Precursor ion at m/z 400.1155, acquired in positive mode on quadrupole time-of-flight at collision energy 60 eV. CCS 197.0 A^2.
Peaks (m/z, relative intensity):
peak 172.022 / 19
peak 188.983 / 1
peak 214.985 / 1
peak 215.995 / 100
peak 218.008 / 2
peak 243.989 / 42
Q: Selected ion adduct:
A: [M+H]+
Q: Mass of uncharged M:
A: 399.1075
Q: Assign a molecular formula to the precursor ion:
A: C20H22N3O2S2+
Q: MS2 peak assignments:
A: 243.989 C12H6NOS2+; 215.995 C11H6NS2+
Q: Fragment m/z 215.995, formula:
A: C11H6NS2+
Q: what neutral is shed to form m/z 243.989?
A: C8H16N2O
Q: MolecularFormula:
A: C20H21N3O2S2
Q: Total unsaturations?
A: 12
Q: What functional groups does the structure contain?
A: amide; benzene ring; piperazine; thiophene; thiazole
Q: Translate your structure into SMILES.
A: CC(C)C(=O)N1CCN(C(=O)c2ccc(-c3nc4ccccc4s3)s2)CC1
